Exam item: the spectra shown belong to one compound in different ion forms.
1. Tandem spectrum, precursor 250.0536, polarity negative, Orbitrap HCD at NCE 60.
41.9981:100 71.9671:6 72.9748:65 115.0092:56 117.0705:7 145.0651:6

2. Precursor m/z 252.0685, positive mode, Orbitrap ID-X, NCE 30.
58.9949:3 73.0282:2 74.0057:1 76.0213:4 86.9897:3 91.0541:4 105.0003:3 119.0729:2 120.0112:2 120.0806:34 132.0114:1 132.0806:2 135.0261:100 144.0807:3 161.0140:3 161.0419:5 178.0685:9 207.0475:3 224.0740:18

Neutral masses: 251.0609 from 250.0536 as [M-H]-, 251.0612 from 252.0685 as [M+H]+.
Formula: C12H13NO3S. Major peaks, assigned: from the [M+H]+ precursor, 224.0740 C11H14NO2S+, 178.0685 C10H12NS+, 161.0419 C10H9S+, 135.0261 C8H7S+, 120.0806 C8H10N+. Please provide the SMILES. c1cccc(CC2SCC(C(=O)O)NC2=O)c1.
